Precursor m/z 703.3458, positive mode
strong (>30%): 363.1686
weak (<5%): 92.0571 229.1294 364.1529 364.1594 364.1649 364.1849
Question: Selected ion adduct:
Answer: [2M+Na]+
Question: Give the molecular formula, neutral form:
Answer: C20H24N2O3
Question: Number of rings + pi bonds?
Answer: 10
Question: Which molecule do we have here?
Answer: N-[(4-benzylmorpholin-2-yl)methyl]-2-(2-hydroxyphenyl)acetamide
Question: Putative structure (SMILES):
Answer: O=C(Cc1ccccc1O)NCC1CN(Cc2ccccc2)CCO1
Question: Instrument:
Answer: Bruker timsTOF Pro 2
Question: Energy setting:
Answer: 20/40/60 eV combined
Question: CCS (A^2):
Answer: 262.6
